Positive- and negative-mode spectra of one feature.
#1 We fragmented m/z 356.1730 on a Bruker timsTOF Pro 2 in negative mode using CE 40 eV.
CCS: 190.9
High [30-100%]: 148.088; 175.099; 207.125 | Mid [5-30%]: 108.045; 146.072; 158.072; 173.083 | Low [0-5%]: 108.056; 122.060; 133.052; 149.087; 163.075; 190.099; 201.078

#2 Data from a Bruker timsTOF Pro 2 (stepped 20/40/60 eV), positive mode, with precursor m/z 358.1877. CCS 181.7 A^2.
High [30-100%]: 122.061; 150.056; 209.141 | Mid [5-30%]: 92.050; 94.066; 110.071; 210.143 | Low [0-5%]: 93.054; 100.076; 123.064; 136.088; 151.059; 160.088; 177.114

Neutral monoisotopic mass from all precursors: 357.1803 from 356.1730 as [M-H]-, 357.1804 from 358.1877 as [M+H]+.
1. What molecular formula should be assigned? C18H23N5O3
2. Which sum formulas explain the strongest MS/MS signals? from the [M-H]- precursor, 207.125 C10H15N4O-; 175.099 C9H11N4-; 158.072 C9H8N3-; 148.088 C8H10N3-; 146.072 C8H8N3-
3. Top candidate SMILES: C(C(=O)N1CC(OC)CC1c1nc(C2CC2)n[nH]1)n1cccc(C)c1=O
